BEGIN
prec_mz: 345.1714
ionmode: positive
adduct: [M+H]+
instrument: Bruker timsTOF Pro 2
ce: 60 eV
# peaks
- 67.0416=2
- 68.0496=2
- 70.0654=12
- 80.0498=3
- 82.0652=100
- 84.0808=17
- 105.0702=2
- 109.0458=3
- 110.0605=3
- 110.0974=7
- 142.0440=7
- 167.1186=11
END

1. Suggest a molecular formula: C18H21FN4O2
2. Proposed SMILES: O=C(CN1CCCC1c1nc(Cc2ccc(F)cc2)no1)NC1CC1
